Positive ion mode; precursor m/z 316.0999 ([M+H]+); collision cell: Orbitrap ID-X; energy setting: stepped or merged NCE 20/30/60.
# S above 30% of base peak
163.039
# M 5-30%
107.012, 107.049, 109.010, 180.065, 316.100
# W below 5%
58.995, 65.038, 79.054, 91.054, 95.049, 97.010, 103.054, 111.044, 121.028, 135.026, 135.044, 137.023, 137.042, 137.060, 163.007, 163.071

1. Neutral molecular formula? C17H17NO3S
2. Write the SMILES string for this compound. O=C(NCC1(c2ccsc2)CC1)c1cccc2c1OCCO2
3. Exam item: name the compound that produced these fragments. N-{[1-(thiophen-3-yl)cyclopropyl]methyl}-2,3-dihydro-1,4-benzodioxine-5-carboxamide
